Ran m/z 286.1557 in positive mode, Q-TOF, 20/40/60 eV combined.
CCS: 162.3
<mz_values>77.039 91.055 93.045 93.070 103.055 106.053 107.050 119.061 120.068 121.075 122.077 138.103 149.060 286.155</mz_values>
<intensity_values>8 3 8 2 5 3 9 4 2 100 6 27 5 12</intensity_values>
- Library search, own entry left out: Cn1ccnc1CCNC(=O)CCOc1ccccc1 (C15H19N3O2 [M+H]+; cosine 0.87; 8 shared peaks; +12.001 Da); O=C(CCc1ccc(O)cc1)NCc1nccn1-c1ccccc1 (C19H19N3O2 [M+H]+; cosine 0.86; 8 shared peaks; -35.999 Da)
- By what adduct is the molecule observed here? [M+H]+
- Composition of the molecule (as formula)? C16H19N3O2
- What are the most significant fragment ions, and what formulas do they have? 138.103 C7H12N3+, 121.075 C7H9N2+, 107.050 C7H7O+
- If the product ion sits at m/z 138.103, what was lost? C9H8O2
- Which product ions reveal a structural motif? 91.055 = benzyl/tropylium, 77.039 = phenyl
- Give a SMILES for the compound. Cc1nccnc1C(C)NC(=O)CCc1cccc(O)c1
- Any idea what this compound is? 3-(3-hydroxyphenyl)-N-[(1S)-1-(3-methylpyrazin-2-yl)ethyl]propanamide
